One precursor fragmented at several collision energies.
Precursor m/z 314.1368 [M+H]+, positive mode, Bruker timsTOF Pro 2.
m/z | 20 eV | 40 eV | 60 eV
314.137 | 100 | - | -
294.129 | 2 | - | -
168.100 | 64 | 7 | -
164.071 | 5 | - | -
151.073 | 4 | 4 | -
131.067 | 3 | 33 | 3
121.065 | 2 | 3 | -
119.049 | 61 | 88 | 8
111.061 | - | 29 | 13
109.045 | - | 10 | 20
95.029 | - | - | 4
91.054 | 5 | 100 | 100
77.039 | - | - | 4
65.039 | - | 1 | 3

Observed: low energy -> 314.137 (C16H19F3NO2+) base peak; high energy -> 91.054 (C7H7+) base peak.
FORMULA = C16H18F3NO2
SMILES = O=C(NC1CCCCC1C(F)(F)F)C1Cc2ccccc2O1
